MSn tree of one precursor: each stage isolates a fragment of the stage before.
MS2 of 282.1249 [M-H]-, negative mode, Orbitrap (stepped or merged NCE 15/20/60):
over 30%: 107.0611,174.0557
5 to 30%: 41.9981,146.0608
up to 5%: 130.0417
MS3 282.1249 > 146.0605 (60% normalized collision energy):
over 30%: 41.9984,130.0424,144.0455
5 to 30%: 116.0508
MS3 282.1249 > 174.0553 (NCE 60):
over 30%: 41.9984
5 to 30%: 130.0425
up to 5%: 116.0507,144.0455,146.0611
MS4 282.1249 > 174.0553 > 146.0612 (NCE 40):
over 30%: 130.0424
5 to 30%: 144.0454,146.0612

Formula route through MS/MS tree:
C16H16N3O2- -(C7H8N2O)-> C9H8NO-
C16H16N3O2- -(C6H8N2)-> C10H8NO2- -(CO)-> C9H8NO-
Which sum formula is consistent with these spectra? C16H17N3O2. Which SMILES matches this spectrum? Cc1cnccc1NC(=O)NC1c2ccccc2CC1O.
